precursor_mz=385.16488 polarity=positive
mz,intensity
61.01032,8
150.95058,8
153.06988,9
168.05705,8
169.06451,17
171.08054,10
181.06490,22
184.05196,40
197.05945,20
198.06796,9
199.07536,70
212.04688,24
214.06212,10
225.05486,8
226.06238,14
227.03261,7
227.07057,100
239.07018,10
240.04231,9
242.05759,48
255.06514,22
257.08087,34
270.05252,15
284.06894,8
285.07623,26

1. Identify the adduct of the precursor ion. [M+H]+
2. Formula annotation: C22H24O6
3. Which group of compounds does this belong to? Phenylpropanoids and polyketides > Tannins > Hydrolyzable tannins
4. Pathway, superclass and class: Shikimates and Phenylpropanoids / Lignans
5. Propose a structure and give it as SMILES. COc1c2c(cc3c1-c1c(cc4c(c1OC)OCO4)CC(C)C(C)C3)OCO2
6. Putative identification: Schizandrin C
7. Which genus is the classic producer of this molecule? Schisandra
8. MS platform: Orbitrap ID-X
9. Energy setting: NCE 60
